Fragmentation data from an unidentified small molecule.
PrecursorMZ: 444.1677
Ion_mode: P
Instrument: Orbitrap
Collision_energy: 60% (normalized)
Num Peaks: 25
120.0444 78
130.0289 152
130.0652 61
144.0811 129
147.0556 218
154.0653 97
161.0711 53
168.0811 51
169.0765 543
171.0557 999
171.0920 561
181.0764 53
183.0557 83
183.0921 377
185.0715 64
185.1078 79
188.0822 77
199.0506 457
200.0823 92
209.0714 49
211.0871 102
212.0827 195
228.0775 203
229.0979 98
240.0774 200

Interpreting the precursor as [M+H]+ gives M = 444.1677 - 1.0073, i.e. 443.1604 Da.
Formula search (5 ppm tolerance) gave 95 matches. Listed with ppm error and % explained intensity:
C21H22FN5O5 -0.2 ppm, 100%
C22H26N3O5P -1.3 ppm, 100%
C23H26ClN3O4 -1.7 ppm, 100%
C24H21N5O4 +2.4 ppm, 100%
Candidate C24H21N5O4 preferred (+2.4 ppm, RDBE 17); candidates such as C21H22FN5O5 achieve the same coverage only with more heteroatom kinds.
Peak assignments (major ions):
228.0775 C12H10N3O2+, loss of C12H12N2O2
199.0506 C11H7N2O2+, loss of C13H15N3O2
183.0921 C12H11N2+, loss of C12H11N3O4
171.0920 C11H11N2+, loss of C13H11N3O4
171.0557 C10H7N2O+, loss of C14H15N3O3
169.0765 C11H9N2+, loss of C13H13N3O4
147.0556 C8H7N2O+, loss of C16H15N3O3
For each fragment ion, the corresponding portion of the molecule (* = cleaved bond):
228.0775 *C1c2nc3ccccc3c(=O)n2C(*)C(=O)N1C
199.0506 *OC1(*)c2ccccc2N2C(=O)C(C)NC21
147.0556 *c1nc2ccccc2c(=O)n1*
To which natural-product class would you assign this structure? Alkaloids / Anthranilic acid alkaloids / Quinazoline alkaloids
Verdict: Cottoquinazoline F, formula C24H21N5O4, SMILES CC1NC2N(C1=O)c1ccccc1C21CC2C(=O)N(C)C(O1)c1nc3ccccc3c(=O)n12.
A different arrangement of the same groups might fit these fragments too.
